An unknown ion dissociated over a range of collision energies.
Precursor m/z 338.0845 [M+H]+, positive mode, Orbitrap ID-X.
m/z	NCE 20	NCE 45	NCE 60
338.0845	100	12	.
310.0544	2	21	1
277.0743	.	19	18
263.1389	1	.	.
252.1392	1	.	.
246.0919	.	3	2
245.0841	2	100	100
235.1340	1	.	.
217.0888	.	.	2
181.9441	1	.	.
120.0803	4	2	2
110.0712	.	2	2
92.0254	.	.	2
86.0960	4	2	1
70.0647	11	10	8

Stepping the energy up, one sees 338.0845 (C19H16NO3S+) lose its lead to 245.0841 (C17H11NO+).
Assigned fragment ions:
310.0544 C17H12NO3S+; 245.0841 C17H11NO+
Assigned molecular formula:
C19H15NO3S
Compound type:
Benzenoids > Naphthalenes
What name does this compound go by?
Ezutromid
Q: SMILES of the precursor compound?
CCS(=O)(=O)c1ccc2oc(-c3ccc4ccccc4c3)nc2c1
